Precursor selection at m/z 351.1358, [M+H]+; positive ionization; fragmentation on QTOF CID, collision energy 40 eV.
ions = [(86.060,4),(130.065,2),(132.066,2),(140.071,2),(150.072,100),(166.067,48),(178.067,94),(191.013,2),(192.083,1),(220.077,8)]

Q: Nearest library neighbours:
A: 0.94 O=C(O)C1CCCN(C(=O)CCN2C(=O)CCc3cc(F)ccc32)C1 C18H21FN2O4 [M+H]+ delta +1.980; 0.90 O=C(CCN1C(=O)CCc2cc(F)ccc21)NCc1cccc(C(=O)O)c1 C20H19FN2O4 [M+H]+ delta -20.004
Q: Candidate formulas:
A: C17H19FN2O5 (+2.1 ppm), C12H25F2O7P (-5.9 ppm), C18H20F2N2OS (+5.9 ppm), C16H27ClO4S (-9.5 ppm); 85 CHNOPSFCl formulas within 10 ppm
Q: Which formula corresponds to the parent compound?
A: C17H19FN2O5
Q: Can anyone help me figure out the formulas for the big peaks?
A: 220.077 C12H11FNO2+, 178.067 C10H9FNO+, 166.067 C9H9FNO+, 150.072 C9H9FN+, 86.060 C4H8NO+
Q: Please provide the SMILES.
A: O=C(O)C1CN(C(=O)CCN2C(=O)CCc3cc(F)ccc32)CCO1
